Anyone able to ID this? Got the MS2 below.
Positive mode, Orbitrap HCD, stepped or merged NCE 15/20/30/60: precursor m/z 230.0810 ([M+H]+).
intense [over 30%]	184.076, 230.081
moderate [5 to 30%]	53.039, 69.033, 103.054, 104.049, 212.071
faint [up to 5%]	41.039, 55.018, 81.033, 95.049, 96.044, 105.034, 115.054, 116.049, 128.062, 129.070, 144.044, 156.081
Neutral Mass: 229.0739
Precursor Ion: C13H12NO3+
Fragments: 212.071 C13H10NO2+; 184.076 C12H10NO+; 116.049 C8H6N+
Neutral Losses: H2O (water) to 212.071, CH2O2 (formic acid (or H2O + CO)) to 184.076
Formula: C13H11NO3
Rdbe: 9
Groups: carboxylic acid, benzene ring
Smiles: c1ccc(-c2nc(C(=O)O)c(C3CC3)o2)cc1
Name: 5-CYCLOPROPYL-2-PHENYL-1,3-OXAZOLE-4-CARBOXYLIC ACID
